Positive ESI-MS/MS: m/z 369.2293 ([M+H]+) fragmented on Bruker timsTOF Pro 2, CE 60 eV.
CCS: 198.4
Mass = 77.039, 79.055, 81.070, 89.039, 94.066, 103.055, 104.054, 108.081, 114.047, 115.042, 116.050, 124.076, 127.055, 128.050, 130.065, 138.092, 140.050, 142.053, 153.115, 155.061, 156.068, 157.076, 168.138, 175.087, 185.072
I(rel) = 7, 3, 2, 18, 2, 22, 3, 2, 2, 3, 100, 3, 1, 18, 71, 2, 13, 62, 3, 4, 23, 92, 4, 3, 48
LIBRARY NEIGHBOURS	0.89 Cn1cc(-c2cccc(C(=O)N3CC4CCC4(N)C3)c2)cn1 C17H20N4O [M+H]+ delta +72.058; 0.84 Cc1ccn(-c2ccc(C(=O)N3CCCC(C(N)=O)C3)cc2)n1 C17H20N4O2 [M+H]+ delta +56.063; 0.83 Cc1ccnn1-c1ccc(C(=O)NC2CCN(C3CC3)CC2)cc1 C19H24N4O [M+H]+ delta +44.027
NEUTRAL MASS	368.2212
CANDIDATE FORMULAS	C21H28N4O2 (+2.2 ppm), C13H33ClN8S (-4.7 ppm), C18H29F5N2 (-8.3 ppm); 41 CHNOPSFCl formulas within 10 ppm
FORMULA	C21H28N4O2
FRAGMENTS	185.072 C11H9N2O+; 157.076 C10H9N2+; 156.068 C10H8N2+; 142.053 C9H6N2+; 130.065 C9H8N+; 128.050 C9H6N+; 116.050 C8H6N+; 89.039 C7H5+
DIAGNOSTIC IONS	77.039 = phenyl
SMILES	Cn1cc(-c2cccc(C(=O)NC3CC(N4CCOCC4)C3(C)C)c2)cn1
